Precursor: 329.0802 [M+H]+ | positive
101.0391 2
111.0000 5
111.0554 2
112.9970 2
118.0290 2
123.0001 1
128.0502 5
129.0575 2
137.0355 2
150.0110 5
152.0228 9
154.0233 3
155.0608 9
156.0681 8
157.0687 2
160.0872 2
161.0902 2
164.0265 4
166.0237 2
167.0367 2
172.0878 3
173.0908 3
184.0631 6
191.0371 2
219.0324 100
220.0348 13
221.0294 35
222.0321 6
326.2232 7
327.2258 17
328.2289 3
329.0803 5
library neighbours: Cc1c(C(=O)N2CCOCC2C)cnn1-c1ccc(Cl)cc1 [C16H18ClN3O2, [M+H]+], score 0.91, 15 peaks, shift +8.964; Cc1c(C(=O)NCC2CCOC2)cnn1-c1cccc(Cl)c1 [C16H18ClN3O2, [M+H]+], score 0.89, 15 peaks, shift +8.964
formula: C16H13ClN4O2
fragments: 219.0324 C11H8ClN2O+; 156.0681 C10H8N2+; 155.0608 C10H7N2+
groups: amide, benzene ring, pyridine, pyrazole, aryl chloride
smiles: Cc1c(C(=O)Nc2cccnc2O)cnn1-c1ccccc1Cl
name: 1-(2-chlorophenyl)-N-(2-hydroxypyridin-3-yl)-5-methyl-1H-pyrazole-4-carboxamide
instrument: Bruker timsTOF Pro 2
collision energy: 20/40/60 eV combined
ccs: 177.4
